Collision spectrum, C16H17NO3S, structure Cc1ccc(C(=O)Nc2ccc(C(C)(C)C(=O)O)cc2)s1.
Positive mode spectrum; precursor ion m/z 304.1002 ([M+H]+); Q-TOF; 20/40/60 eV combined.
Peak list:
m/z 97.0115 6 C5H5S+ | 99.0269 3 C5H7S+ | 125.0063 100 C6H5OS+ | 218.0644 12 C12H12NOS+ | 258.0953 35 C15H16NOS+ | 304.1009 64 C16H18NO3S+
